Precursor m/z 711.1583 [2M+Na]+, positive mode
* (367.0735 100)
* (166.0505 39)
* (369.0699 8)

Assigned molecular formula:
C17H16N2O4S
Calc. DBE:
11
Structure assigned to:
2,5-dimethoxy-N-(quinolin-8-yl)benzene-1-sulfonamide
Connectivity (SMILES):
COc1ccc(OC)c(S(=O)(=O)Nc2cccc3cccnc23)c1
Instrument:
Bruker timsTOF Pro 2
Collision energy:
stepped 20/40/60 eV
Collision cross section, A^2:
257.7
